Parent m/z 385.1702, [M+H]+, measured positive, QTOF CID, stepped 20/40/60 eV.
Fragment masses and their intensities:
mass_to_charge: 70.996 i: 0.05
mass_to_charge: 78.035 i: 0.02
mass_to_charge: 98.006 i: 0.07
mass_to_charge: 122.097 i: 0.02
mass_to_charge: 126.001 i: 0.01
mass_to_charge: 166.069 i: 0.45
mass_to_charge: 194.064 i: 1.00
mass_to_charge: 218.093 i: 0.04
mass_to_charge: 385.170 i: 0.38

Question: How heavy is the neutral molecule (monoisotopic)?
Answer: 384.1620
Question: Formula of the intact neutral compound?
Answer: C20H24N4O2S
Question: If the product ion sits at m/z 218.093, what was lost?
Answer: C9H13NS
Question: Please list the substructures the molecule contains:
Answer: amide; pyridine; piperazine; thiazole
Question: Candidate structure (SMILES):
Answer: Cc1nc(C2CCCC2)sc1C(=O)N1CCN(C(=O)c2ccccn2)CC1
